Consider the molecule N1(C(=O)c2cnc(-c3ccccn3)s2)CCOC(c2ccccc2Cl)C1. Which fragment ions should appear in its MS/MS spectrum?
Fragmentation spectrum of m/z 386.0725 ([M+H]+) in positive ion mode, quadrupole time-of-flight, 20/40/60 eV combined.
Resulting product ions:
# +++ (>30%)
161.0174 [C8H5N2S+] / 189.0124 [C9H5N2OS+] / 386.0736 [C19H17ClN3O2S+]
# ++ (5-30%)
105.0451 / 122.0065 / 163.0328 [C8H7N2S+]
# + (<5%)
78.0342 [C5H4N+] / 191.0160
